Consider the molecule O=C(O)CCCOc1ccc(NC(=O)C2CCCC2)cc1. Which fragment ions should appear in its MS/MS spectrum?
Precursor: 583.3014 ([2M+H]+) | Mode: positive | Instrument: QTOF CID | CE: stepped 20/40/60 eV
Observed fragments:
69.0700 : 3 (C5H9+), 87.0436 : 3 (C4H7O2+), 160.0760 : 11 (C10H10NO+), 178.0870 : 9 (C10H12NO2+), 206.1168 : 7 (C12H16NO2+), 274.1439 : 67 (C16H20NO3+), 292.1553 : 100 (C16H22NO4+)
Ion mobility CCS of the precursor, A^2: 242.6
